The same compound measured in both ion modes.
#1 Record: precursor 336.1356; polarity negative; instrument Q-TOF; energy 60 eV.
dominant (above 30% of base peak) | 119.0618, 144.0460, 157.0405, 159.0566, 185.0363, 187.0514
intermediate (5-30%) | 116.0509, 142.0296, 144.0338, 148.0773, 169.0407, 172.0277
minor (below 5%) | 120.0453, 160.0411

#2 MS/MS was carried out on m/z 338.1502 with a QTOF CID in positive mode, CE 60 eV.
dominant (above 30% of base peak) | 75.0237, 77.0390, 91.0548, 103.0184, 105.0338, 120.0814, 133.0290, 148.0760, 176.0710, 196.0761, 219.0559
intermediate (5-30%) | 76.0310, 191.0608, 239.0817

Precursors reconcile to 337.1429 from 336.1356 as [M-H]-; 337.1429 from 338.1502 as [M+H]+.
formula: C19H19N3O3
fragments: from the [M+H]+ precursor, 219.0559 C14H7N2O+, 196.0761 C13H10NO+, 148.0760 C9H10NO+, 120.0814 C8H10N+, 103.0184 C7H3O+
smiles: CN(C)C(=O)c1cccc(C(=O)Nc2ccc3c(c2)NC(=O)CC3)c1
name: N1,N1-dimethyl-N3-(2-oxo-1,2,3,4-tetrahydroquinolin-7-yl)benzene-1,3-dicarboxamide
